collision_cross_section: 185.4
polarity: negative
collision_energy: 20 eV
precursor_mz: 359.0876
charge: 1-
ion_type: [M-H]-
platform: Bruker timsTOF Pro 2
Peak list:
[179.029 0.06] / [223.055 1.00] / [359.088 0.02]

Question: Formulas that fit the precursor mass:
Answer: C18H17FN2O3S (+1.3 ppm), C10H21N2O10P (+4.2 ppm), C15H15F3N2O5 (+4.4 ppm), C18H14F2N2O4 (+7.5 ppm), C12H17ClF4N4O2 (-7.6 ppm); 124 CHNOPSFCl formulas within 10 ppm
Question: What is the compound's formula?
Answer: C18H17FN2O3S
Question: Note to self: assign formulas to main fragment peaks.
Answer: 223.055 C10H11N2O2S-; 179.029 C8H7N2OS-
Question: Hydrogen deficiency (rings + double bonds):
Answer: 11
Question: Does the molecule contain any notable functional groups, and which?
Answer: ester; benzene ring; thiophene; pyrimidine; aryl fluoride
Question: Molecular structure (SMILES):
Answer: Cc1sc2nc(C(C)OC(=O)Cc3ccc(F)cc3)[nH]c(=O)c2c1C
